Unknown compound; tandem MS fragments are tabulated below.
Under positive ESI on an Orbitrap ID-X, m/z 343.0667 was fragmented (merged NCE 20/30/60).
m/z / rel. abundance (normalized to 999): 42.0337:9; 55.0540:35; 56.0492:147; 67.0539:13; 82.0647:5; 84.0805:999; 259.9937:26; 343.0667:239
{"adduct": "[M+H]+", "formula": "C14H19IN2", "smiles": "Ic1cccc2c1CCN(C1CCCNC1)C2"}
